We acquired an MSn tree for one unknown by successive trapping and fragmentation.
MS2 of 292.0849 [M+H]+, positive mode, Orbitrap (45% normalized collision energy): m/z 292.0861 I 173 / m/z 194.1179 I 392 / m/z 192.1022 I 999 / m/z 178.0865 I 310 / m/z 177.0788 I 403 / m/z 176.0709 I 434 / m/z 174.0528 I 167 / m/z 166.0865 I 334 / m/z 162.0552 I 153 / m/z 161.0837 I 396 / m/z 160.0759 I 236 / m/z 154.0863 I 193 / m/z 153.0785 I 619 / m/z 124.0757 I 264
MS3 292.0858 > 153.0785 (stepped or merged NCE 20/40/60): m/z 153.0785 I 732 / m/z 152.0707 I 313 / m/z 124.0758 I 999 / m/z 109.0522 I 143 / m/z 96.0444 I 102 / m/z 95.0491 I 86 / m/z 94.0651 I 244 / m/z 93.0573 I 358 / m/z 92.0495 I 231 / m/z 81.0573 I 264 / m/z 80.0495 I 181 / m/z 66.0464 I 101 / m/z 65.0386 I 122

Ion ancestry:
C11H18NO6S+ -(C3H7O4S)-> C8H11NO2+
State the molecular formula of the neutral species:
C11H17NO6S
Give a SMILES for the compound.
COc1cc(NCC(O)CS(=O)(=O)O)cc(OC)c1
